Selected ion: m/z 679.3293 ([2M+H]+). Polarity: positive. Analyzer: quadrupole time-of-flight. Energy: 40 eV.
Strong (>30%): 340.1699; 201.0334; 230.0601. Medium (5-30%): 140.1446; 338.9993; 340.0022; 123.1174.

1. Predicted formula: C16H25N3O3S
2. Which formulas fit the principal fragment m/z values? 140.1446 C9H18N+, 123.1174 C9H15+
3. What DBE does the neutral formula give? 6
4. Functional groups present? amide; sulfonamide
5. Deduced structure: c1(C)c(C(=O)N2CC3(CCC3)C2C(C)C)[nH]c(C)c1S(N)(=O)=O
